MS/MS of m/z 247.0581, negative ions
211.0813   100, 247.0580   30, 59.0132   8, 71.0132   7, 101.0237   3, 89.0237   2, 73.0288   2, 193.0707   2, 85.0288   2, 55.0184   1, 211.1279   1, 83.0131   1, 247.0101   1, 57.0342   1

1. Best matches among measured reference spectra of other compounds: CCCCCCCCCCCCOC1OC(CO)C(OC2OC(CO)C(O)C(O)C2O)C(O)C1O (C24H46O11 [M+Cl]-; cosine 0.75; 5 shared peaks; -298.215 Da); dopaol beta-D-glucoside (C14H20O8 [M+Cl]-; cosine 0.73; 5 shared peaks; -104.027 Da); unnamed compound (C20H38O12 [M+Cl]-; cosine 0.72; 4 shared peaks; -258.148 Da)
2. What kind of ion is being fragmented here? [M+Cl]-
3. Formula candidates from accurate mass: C6H11F3N4O (+1.0 ppm), C8H17FO3S (+2.1 ppm), C8H15ClF2N2 (-2.3 ppm), C7H16O7 (-4.3 ppm)
4. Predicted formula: C7H16O7
5. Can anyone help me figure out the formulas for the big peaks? 211.0813 C7H15O7-, 101.0237 C4H5O3-, 71.0132 C3H3O2-, 59.0132 C2H3O2-
6. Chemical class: Organooxygen compounds
7. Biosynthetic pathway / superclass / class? Carbohydrates / Saccharides
8. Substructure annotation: alcohol
9. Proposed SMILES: C(O)C(O)C(O)C(O)C(O)C(O)CO
10. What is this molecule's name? Perseitol
11. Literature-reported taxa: Scurrula fusca
12. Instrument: Orbitrap ID-X
13. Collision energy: stepped or merged NCE 15/20/60
